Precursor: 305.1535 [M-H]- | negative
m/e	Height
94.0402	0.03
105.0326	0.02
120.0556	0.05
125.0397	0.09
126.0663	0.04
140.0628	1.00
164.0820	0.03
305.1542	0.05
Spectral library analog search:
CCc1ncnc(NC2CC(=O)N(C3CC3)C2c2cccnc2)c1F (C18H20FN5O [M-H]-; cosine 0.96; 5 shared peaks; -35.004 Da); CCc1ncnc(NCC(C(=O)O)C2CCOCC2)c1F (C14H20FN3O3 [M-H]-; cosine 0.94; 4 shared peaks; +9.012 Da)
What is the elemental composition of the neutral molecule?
C14H19FN6O
What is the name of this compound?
6-ethyl-5-fluoro-N-[2-(methoxymethyl)-5H,6H,7H,8H-[1,2,4]triazolo[1,5-a]pyridin-6-yl]pyrimidin-4-amine
Structure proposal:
CCc1ncnc(NC2CCc3nc(COC)nn3C2)c1F
Instrument:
Bruker timsTOF Pro 2
CE:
40 eV
CCS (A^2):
178.1
